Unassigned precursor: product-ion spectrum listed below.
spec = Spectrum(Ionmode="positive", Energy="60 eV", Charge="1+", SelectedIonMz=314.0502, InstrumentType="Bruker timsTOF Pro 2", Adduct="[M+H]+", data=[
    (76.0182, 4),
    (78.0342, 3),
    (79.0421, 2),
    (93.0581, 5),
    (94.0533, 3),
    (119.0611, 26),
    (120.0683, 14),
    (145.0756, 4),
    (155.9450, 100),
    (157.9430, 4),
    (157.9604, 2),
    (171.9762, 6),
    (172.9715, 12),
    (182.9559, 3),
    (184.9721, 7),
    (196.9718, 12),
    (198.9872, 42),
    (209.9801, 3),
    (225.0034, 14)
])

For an [M+H]+ ion, the uncharged species has mass 314.0502 - 1.0073 = 313.0429 Da.
The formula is C12H16BrN3O2 (+1.1 ppm, RDBE 6).
Subformula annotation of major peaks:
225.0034 C9H10BrN2+, loss of C3H7NO2
198.9872 C7H8BrN2+, loss of C5H9NO2
196.9718 C7H6BrN2+, loss of C5H11NO2
172.9715 C5H6BrN2+, loss of C7H11NO2
155.9450 C5H3BrN+, loss of C7H14N2O2
120.0683 C7H8N2+, loss of C5H9BrNO2
119.0611 C7H7N2+, loss of C5H10BrNO2
Cleavage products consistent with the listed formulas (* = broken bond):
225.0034 *CCN(CC*)c1ccc(Br)cn1
172.9715 *N(*)c1ccc(Br)cn1
155.9450 *c1ccc(Br)cn1
This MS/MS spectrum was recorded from CC(C(=O)O)N1CCN(c2ccc(Br)cn2)CC1, which has the formula C12H16BrN3O2.
